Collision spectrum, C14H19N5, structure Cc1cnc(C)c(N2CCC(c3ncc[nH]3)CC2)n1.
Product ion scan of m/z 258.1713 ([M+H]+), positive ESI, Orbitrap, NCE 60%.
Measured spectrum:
ABUNDANT (> 30 %): 81.0444 [C4H5N2+] / 107.0601 [C6H7N2+] / 119.0601 [C7H7N2+] / 120.0679 [C7H8N2+] / 135.0915 [C8H11N2+] / 188.1183 [C11H14N3+]
LESS ABUNDANT (5–30 %): 69.0444 [C3H5N2+] / 80.0491 [C5H6N+] / 82.0648 [C5H8N+] / 95.0601 [C5H7N2+] / 106.0522 [C6H6N2+] / 109.0757 [C6H9N2+] / 121.0757 [C7H9N2+] / 123.0788 [C6H9N3+] / 133.0757 [C8H9N2+] / 136.0867 [C7H10N3+]
